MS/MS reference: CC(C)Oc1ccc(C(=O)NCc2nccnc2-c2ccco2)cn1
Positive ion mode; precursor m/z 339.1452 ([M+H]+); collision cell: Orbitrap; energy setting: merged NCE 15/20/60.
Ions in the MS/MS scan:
strong (>30%): 122.0234 [C6H4NO2+] 297.0984 [C15H13N4O3+]
medium (5-30%): 131.0602 [C8H7N2+] 159.0551 [C9H7N2O+] 164.0704 [C9H10NO2+] 176.0818 [C9H10N3O+] 339.1434 [C18H19N4O3+]
weak (<5%): 94.0285 [C5H4NO+] 98.0962 104.0492 [C7H6N+] 112.0390 146.0712 [C8H8N3+] 175.0740 [C9H9N3O+]
